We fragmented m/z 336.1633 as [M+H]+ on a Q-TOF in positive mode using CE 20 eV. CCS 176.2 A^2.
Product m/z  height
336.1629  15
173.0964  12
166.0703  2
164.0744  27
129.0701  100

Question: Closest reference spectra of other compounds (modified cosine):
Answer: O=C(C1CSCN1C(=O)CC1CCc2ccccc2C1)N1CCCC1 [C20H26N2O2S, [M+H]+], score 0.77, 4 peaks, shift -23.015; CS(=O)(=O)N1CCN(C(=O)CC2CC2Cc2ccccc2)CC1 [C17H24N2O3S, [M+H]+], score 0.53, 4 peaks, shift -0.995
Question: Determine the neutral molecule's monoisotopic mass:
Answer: 335.1555
Question: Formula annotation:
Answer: C18H25NO3S
Question: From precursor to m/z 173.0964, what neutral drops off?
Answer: C6H13NO2S
Question: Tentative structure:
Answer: CC1CN(C(=O)CC2CCc3ccccc3C2)CCS(=O)(=O)C1
